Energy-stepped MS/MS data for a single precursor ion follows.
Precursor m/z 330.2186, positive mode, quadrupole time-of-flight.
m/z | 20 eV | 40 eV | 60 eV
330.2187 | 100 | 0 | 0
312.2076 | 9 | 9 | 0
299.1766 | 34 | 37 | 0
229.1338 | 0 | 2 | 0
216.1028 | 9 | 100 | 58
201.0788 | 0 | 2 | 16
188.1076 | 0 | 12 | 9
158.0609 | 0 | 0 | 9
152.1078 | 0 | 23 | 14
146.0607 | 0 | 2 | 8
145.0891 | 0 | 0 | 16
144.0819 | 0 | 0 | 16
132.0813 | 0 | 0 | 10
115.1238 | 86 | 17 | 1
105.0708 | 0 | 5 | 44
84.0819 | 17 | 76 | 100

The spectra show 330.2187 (C19H28N3O2+) as the strongest signal at low energy, with 84.0819 (C5H10N+) taking its place at high energy.
Q: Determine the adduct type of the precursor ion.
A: [M+H]+
Q: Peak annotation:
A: 299.1766 C18H23N2O2+, 216.1028 C13H14NO2+, 201.0788 C12H11NO2+, 188.1076 C12H14NO+, 152.1078 C9H14NO+, 145.0891 C10H11N+, 144.0819 C10H10N+, 115.1238 C6H15N2+
Q: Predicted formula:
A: C19H27N3O2
Q: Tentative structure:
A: CNCC1CCCN1C(=O)C1CCN(c2ccc(C)c(C)c2)C1=O
